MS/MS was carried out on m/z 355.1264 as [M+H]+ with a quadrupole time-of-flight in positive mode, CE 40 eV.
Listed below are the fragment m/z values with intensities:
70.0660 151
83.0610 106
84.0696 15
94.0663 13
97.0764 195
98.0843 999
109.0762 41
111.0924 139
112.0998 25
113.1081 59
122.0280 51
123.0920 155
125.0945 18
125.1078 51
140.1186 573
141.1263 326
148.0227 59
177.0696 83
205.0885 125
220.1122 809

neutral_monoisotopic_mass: 354.1184. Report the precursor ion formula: C15H23N4O2S2+. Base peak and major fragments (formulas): 220.1122 C8H18N3O2S+, 140.1186 C7H14N3+, 98.0843 C5H10N2+. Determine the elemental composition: C15H22N4O2S2. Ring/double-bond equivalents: 7. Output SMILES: n1c(CN2CCN(CCNS(C)(=O)=O)CC2)sc2ccccc12.
